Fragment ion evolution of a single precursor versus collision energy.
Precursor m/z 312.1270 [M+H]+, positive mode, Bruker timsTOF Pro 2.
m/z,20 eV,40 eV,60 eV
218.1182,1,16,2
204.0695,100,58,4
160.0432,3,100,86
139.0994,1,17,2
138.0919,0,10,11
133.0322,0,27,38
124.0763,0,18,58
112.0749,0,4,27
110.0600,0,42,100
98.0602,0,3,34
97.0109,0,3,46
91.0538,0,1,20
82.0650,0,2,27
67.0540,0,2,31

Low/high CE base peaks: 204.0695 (C8H14NO3S+) / 110.0600 (C6H8NO+).
1. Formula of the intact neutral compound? C15H21NO4S
2. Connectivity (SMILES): Cc1cccc(OCCNC(=O)CC2CCS(=O)(=O)C2)c1
